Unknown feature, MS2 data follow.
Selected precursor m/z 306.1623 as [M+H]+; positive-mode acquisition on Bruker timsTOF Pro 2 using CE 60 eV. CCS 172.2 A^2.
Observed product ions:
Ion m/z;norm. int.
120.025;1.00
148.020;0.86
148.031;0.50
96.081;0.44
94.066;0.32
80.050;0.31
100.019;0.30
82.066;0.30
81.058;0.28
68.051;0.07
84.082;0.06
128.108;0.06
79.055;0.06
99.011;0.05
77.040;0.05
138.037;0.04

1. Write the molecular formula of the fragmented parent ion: C16H21FN3O2+
2. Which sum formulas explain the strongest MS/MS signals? 148.020 C8H3FNO+, 120.025 C7H3FN+, 100.019 C7H2N+, 96.081 C6H10N+, 94.066 C6H8N+
3. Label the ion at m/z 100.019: C7H2N+
4. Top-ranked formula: C16H20FN3O2
5. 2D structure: COC1CC(CN(C)C(=O)c2ccc(F)c(C#N)c2)N(C)C1
